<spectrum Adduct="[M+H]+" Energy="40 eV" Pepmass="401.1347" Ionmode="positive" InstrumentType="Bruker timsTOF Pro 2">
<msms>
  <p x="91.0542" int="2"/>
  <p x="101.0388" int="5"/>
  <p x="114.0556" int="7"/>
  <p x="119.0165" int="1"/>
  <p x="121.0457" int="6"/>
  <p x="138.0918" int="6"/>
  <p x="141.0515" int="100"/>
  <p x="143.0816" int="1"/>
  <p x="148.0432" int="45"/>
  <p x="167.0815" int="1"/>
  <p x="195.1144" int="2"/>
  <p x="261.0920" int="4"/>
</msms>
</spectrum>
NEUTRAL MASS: 400.1268
PRECURSOR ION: C18H23F2N2O4S+
FRAGMENTS: 148.0432 C5H10NO2S+; 141.0515 C8H7F2+; 138.0918 C8H12NO+; 114.0556 C5H8NO2+; 101.0388 C8H5+
FORMULA: C18H22F2N2O4S
RDBE: 8
GROUPS: amide; lactam; benzene ring; aryl fluoride
SMILES: N1(C2CCS(=O)(=O)C2)CC(C(=O)N(C)C(C)c2ccc(F)c(F)c2)CC1=O
